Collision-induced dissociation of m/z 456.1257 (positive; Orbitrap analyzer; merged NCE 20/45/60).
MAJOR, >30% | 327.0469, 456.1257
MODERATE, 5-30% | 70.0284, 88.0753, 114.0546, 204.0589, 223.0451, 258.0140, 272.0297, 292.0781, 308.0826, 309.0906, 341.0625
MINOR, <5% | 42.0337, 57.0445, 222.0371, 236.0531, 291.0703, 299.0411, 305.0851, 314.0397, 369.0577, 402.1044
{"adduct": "[M+H]+", "formula": "C22H22ClN5O2S", "groups": "amide; benzene ring; morpholine; thiophene; aryl chloride", "name": "Apafant", "smiles": "Cc1nnc2n1-c1sc(CCC(=O)N3CCOCC3)cc1C(c1ccccc1Cl)=NC2"}
